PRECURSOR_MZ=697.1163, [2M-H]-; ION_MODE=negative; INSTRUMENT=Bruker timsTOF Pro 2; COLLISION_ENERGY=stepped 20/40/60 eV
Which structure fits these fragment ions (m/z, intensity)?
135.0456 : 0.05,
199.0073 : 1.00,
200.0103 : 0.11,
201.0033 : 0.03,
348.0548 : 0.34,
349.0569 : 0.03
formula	C16H15NO6S
fragments	348.0548 C16H14NO6S-; 199.0073 C8H7O4S-; 135.0456 C8H7O2-
smiles	O=C(O)C(NS(=O)(=O)c1ccc2c(c1)OCCO2)c1ccccc1
name	(2S)-2-(2,3-dihydro-1,4-benzodioxine-6-sulfonamido)-2-phenylacetic acid
